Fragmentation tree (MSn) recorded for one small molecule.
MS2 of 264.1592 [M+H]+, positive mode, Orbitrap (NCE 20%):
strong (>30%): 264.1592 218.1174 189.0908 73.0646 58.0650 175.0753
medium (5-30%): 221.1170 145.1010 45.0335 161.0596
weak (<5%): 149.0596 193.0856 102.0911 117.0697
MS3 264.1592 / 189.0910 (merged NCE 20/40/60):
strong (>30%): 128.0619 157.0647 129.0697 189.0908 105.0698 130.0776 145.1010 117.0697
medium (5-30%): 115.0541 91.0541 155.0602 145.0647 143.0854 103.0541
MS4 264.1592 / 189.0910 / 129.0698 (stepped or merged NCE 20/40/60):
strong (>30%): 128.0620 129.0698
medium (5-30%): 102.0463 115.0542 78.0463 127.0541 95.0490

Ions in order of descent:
C15H22NO3+, minus C3H9NO gives C12H13O2+, minus C2H4O2 gives C10H9+
Elemental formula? C15H21NO3. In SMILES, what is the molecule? CCOC1CCNC(c2ccc(C(=O)OC)cc2)C1.
